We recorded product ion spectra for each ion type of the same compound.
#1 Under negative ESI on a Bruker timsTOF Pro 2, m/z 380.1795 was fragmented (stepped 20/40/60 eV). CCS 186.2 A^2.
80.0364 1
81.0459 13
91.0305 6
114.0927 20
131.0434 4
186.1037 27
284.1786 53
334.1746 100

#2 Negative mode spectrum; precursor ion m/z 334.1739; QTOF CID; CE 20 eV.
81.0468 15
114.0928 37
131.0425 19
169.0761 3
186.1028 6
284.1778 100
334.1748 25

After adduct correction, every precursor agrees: 335.1813 from 380.1795 as [M+HCOO]-; 335.1812 from 334.1739 as [M-H]-.
Based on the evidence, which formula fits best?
C18H23F2N3O
Major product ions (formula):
from the [M+HCOO]- precursor, 334.1746 C18H22F2N3O-, 186.1037 C11H12N3-, 114.0927 C6H12NO-, 91.0305 C5H3N2-, 81.0459 C4H5N2-
Compound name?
N-{2-[1-(difluoromethyl)-1H-imidazol-2-yl]-1-phenylethyl}-3,3-dimethylbutanamide
Assigned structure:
c1ccccc1C(Cc1nccn1C(F)F)NC(=O)CC(C)(C)C
